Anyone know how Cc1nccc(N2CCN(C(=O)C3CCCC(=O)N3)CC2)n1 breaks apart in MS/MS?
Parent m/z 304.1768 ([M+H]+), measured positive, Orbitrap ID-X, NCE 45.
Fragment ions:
strong, > 30 %:
98.060 [C5H8NO+]	136.087 [C7H10N3+]	179.129 [C9H15N4+]
medium, 5–30 %:
55.018 [C3H3O+]	70.065 [C4H8N+]	304.177 [C15H22N5O2+]
weak, ≤ 5 %:
55.054 [C4H7+]
